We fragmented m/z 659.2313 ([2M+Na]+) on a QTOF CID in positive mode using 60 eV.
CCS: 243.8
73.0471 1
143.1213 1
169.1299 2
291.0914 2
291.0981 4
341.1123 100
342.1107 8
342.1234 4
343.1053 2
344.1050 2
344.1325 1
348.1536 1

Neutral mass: 318.1214. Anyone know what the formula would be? C14H20F2N2O2S. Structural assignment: CC(C)Cc1nc(C(=O)N2CCC(F)(F)C(CO)C2)cs1.
